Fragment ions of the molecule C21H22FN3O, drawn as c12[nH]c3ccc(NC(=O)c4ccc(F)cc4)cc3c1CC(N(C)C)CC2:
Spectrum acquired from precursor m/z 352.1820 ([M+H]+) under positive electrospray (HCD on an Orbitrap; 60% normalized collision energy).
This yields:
strong (>30%): 123.024
medium (5-30%): 168.081 183.092 184.100 186.091 307.124
weak (<5%): 113.040 167.073 184.076 289.114
